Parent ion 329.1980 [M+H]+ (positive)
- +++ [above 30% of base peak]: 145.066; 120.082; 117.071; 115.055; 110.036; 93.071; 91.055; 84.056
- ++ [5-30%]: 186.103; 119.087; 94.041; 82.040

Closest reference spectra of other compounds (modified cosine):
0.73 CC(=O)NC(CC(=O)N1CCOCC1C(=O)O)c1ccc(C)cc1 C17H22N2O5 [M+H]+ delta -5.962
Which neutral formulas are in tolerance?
C18H24N4O2 (+2.4 ppm), C17H29ClN2O2 (-3.1 ppm), C15H30F2O3S (+7.2 ppm), C11H29N4O5P (+9.6 ppm); 30 CHNOPSFCl formulas within 10 ppm
State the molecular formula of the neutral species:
C18H24N4O2
Is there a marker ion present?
91.055 = benzyl/tropylium
Canonical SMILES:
c1cc(C(CC(=O)Nc2ccnn2C(C)C)NC(C)=O)ccc1C
Instrument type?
Bruker timsTOF Pro 2
Energy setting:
60 eV
CCS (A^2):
185.4
